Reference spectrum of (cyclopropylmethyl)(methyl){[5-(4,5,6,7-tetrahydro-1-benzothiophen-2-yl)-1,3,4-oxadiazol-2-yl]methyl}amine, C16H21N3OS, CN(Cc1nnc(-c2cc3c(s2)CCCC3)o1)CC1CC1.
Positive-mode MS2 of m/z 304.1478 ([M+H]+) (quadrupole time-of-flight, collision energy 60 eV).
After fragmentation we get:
>30%: 98.097 [C6H12N+]	165.038
5-30%: 70.066 [C4H8N+]	137.042 [C8H9S+]
<5%: 82.067 [C5H8N+]	93.071	96.082 [C6H10N+]	103.055	135.014
Ion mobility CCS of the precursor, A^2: 182.0
